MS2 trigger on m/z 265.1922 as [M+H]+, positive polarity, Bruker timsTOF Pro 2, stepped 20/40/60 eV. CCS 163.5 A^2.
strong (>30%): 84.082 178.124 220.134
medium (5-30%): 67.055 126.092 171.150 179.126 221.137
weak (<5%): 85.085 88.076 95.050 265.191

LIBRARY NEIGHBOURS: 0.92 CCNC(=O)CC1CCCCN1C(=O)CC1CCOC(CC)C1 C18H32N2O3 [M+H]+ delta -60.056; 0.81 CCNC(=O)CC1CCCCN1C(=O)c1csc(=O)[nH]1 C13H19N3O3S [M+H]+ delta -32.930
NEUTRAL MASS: 264.1838
CANDIDATE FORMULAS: C12H25FN2O3 (0.0 ppm), C8H24N8S (+1.7 ppm), C15H24N2O2 (+4.3 ppm), C10H25ClN6 (+7.6 ppm); 8 CHNOPSFCl formulas within 10 ppm
FORMULA: C15H24N2O2
PRECURSOR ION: C15H25N2O2+
FRAGMENTS: 220.134 C13H18NO2+, 178.124 C11H16NO+, 171.150 C9H19N2O+, 126.092 C7H12NO+, 88.076 C4H10NO+, 84.082 C5H10N+, 67.055 C5H7+
DIAGNOSTIC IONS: 84.082 = tetrahydropyridinium (piperidine type)
RDBE: 5
GROUPS: amide, piperidine
SMILES: C(C(=O)NCC)C1CCCCN1C(=O)C1CC=CC1
NAME: 2-[1-(cyclopent-3-ene-1-carbonyl)piperidin-2-yl]-N-ethylacetamide
